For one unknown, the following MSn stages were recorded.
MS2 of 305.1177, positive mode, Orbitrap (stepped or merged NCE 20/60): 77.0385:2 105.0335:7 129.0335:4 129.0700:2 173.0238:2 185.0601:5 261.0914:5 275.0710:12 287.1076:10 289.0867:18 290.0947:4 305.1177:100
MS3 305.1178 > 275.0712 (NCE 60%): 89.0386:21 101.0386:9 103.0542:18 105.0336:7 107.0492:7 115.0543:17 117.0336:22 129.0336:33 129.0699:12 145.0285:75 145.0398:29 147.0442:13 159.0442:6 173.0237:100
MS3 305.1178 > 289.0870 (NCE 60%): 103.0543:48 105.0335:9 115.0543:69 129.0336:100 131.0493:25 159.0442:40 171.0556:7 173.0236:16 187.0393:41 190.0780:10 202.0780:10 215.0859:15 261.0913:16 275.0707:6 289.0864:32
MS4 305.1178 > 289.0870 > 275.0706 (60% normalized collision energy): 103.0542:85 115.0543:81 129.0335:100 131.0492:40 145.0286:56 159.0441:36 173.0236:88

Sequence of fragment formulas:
C20H17O3+ -(C2H6)-> C18H11O3+
C20H17O3+ -(CH4)-> C19H13O3+ -(CH2)-> C18H11O3+
Ionization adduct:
[M+H]+
What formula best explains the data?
C20H16O3
Compound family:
Phenylpropanoids and polyketides > Flavonoids > Pyranoflavonoids
Title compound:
8,8-Dimethyl-2-phenyl-4H,8H-benzo(1,2-b:3,4-b')dipyran-4-one
Inferred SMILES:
CC1(C)C=Cc2c(ccc3c(=O)cc(-c4ccccc4)oc23)O1
